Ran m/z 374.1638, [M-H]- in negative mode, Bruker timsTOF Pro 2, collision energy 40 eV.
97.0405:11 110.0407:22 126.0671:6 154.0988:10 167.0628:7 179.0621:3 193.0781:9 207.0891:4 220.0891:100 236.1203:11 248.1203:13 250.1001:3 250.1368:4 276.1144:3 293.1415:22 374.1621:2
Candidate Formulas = C18H22FN5O3 (+1.1 ppm), C15H23F2N5O4 (-2.0 ppm), C16H30N3O3PS (-9.3 ppm); 72 CHNOPSFCl formulas within 10 ppm
Formula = C18H22FN5O3
Fragments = 293.1415 C14H18FN4O2-; 220.0891 C11H11FN3O-; 110.0407 C6H5FN-
Rdbe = 10
Smiles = C1CN(CC(=O)Nc2cc(C)no2)CCN1CC(=O)Nc1ccc(F)cc1
